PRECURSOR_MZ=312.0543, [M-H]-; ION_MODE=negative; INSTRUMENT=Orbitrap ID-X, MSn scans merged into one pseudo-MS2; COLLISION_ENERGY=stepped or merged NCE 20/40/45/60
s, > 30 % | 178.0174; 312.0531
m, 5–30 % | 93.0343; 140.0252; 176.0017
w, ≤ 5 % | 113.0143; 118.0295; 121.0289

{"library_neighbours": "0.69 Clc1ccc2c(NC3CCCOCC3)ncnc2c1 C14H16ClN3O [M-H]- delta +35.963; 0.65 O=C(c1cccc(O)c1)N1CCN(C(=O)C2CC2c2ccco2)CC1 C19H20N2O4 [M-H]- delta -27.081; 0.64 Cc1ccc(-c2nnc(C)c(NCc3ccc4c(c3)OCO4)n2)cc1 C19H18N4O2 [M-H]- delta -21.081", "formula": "C16H12ClN3O2", "fragments": "178.0174 C8H5ClN3-; 176.0017 C8H3ClN3-; 140.0252 C8H2N3-; 121.0289 C7H5O2-; 93.0343 C6H5O-", "class": "Organoheterocyclic compounds > Diazanaphthalenes > Benzodiazines", "name": "MBCQ", "smiles": "Clc1ccc2ncnc(NCc3ccc4c(c3)OCO4)c2c1"}
